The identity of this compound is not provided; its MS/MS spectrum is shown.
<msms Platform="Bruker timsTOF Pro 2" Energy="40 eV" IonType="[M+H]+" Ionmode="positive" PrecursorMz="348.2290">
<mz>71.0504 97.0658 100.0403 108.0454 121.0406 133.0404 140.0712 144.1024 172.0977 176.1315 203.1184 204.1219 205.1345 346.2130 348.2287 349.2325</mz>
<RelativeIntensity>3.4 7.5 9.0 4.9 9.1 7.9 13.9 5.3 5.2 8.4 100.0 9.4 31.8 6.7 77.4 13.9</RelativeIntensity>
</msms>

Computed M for [M+H]+: 348.2290 - 1.0073 = 347.2217
Within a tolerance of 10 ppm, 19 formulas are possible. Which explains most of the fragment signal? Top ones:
C19H29N3O3 +2.4 ppm, 90%
C9H27F2N9O3 +3.5 ppm, 45%
C17H26FN7 -4.7 ppm, 59%
With C19H29N3O3, the peak at m/z 140.0712 becomes C7H10NO2+; with C17H26FN7 it stays unassigned.
C19H29N3O3 is favoured by the fragmentation data (+2.4 ppm; RDBE 7).
How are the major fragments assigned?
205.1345 C12H17N2O+, loss of C7H13NO2
203.1184 C12H15N2O+, loss of C7H15NO2
140.0712 C7H10NO2+, loss of C12H20N2O
121.0406 C6H5N2O+, loss of C13H25NO2
100.0403 C4H6NO2+, loss of C15H24N2O
The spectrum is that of 1-{5-[(2S,4R)-4-methoxy-2-(methoxymethyl)pyrrolidine-1-carbonyl]pyridin-2-yl}azepane, C19H29N3O3, SMILES COCC1CC(OC)CN1C(=O)c1ccc(N2CCCCCC2)nc1.
